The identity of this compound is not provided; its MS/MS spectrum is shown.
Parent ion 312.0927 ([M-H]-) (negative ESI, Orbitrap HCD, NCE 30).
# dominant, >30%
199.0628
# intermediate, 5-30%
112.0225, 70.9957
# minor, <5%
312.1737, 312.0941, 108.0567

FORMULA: C15H15N5OS
SMILES: Cc1nc(-c2cccc(NC(=O)c3sc(C)nc3C)c2)n[nH]1
